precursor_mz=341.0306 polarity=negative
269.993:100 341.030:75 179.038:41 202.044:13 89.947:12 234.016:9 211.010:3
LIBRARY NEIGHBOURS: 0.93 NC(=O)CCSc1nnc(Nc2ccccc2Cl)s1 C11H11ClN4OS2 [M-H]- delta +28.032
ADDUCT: [M-H]-
FORMULA: C13H15ClN4OS2
PRECURSOR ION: C13H14ClN4OS2-
GROUPS: amide, aniline nitrogen, thioether, benzene ring, aryl chloride
SMILES: Cc1cc(C)c(Nc2nnc(SCCC(N)=O)s2)c(Cl)c1
INSTRUMENT: Bruker timsTOF Pro 2
COLLISION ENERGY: 20/40/60 eV combined
CCS: 174.8
